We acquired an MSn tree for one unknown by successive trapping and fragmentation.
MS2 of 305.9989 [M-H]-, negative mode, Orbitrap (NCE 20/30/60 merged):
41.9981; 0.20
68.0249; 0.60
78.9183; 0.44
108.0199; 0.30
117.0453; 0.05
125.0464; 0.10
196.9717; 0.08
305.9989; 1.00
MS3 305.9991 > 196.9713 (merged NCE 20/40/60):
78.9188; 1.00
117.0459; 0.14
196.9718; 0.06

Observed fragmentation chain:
C11H9BrN5O- -(C4H3N3O)-> C7H6BrN2-
Identify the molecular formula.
C11H10BrN5O
SMILES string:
n1cnn(CC(=O)NN=Cc2cccc(Br)c2)c1
